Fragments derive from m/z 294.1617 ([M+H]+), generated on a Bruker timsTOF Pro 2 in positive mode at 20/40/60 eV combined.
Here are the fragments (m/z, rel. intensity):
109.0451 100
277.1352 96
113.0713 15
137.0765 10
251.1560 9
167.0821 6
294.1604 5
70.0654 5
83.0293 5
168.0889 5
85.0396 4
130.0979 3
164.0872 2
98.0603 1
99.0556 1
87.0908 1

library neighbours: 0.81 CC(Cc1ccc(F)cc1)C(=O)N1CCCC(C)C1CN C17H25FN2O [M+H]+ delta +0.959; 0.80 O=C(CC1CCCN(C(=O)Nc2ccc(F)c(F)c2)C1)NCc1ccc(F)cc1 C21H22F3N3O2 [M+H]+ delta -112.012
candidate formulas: C15H20FN3O2 (+1.6 ppm), C13H25FNO3P (-4.0 ppm), C10H20F5N3O (+6.0 ppm), C13H19F4N3 (+9.9 ppm); 15 CHNOPSFCl formulas within 10 ppm
formula: C15H20FN3O2
precursor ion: C15H21FN3O2+
rdbe: 7
name: 3-[3-(3-fluorophenyl)-2-methylpropanamido]pyrrolidine-1-carboxamide
smiles: CC(Cc1cccc(F)c1)C(=O)NC1CCN(C(N)=O)C1
